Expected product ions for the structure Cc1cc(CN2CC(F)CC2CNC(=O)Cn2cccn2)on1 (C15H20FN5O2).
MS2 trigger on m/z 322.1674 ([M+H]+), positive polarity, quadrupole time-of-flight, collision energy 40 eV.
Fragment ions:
strong (>30%): 81.045 96.045 114.072 [C6H9FN+] 197.109 [C10H14FN2O+]
medium (5-30%): 82.066 [C5H8N+] 94.066 102.072 [C5H9FN+] 109.040 129.083 [C6H10FN2+] 171.093 [C8H12FN2O+] 176.082 [C9H10N3O+] 177.103 [C10H13N2O+]
Ion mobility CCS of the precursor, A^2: 173.4
